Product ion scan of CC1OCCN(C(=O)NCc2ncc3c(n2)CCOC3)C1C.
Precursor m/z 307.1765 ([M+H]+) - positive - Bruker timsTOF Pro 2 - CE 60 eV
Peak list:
major: 122.061
moderate: 162.067 119.061 92.050 82.042 81.034
minor: 192.078 116.108 86.060 70.029
